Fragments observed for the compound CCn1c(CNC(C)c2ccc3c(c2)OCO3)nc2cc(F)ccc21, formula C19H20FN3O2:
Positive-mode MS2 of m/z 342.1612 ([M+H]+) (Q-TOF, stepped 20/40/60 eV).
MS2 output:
149.0601 100
91.0545 34
119.0495 25
177.0826 12
194.1093 12
Ion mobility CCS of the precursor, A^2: 171.3
